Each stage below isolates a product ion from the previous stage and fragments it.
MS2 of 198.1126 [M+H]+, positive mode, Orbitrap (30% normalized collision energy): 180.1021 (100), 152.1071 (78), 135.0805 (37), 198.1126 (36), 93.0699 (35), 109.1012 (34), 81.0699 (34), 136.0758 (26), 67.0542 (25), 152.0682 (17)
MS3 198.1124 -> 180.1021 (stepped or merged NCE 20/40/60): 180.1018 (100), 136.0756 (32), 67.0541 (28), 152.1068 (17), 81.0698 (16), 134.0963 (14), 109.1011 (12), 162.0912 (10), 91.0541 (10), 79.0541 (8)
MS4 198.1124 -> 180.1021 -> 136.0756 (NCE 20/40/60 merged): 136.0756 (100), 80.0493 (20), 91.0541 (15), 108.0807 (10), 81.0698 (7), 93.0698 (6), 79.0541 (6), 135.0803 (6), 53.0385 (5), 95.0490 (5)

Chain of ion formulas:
C10H16NO3+ -(H2O)-> C10H14NO2+ -(C2H4O)-> C8H10NO+
Determine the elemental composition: C10H15NO3. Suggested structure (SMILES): O=C1CC(C(=O)O)C2CCCCC2N1.
